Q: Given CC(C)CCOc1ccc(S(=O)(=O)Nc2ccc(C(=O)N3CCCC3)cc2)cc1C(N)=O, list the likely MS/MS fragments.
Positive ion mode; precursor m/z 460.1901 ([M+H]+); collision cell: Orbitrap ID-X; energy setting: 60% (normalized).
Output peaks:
69.0698:19[C5H9+] 72.0807:20[C4H10N+] 98.0600:10[C5H8NO+] 119.0366:36[C7H5NO+] 120.0444:36[C7H6NO+] 121.0284:17[C7H5O2+] 136.0394:19[C7H6NO2+] 152.0343:21 172.0885:22[C12H12O+] 181.9908:14[C7H4NO3S+] 184.9904:15[C7H5O4S+] 190.1101:100[C11H14N2O+] 200.0013:18[C7H6NO4S+] 200.9854:11 238.0500:10 254.0446:26 302.0119:89[C14H8NO5S+] 304.0276:22[C14H10NO5S+] 320.0225:26 372.0901:13[C19H18NO5S+]
